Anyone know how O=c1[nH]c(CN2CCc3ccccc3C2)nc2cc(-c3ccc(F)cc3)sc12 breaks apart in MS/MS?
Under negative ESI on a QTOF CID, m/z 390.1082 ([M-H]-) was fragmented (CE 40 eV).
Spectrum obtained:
> 30 %: 259.035 [C13H8FN2OS-] / 258.028 [C13H7FN2OS-]
5–30 %: 390.109 [C22H17FN3OS-] / 286.045 [C14H9FN3OS-] / 216.016 [C11H5FN2S-]
≤ 5 %: 216.028 / 244.011
